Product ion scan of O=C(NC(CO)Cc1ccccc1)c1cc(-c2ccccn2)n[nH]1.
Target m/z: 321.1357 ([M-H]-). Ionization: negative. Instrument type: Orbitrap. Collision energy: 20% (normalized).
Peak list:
strong (>30%): 187.062 321.135
medium (5-30%): 144.056
